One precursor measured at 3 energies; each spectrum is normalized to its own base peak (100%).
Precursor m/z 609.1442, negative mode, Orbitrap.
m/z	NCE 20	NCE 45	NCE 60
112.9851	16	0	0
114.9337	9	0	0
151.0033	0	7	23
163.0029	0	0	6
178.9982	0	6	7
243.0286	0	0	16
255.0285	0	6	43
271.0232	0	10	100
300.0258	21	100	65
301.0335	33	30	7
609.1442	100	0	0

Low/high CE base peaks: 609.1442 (C27H29O16-) / 271.0232 (C14H7O6-).
1. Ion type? [M-H]-
2. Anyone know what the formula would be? C27H30O16
3. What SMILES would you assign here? CC1OC(OCC2OC(Oc3c(-c4ccc(O)c(O)c4)oc4cc(O)cc(O)c4c3=O)C(O)C(O)C2O)C(O)C(O)C1O
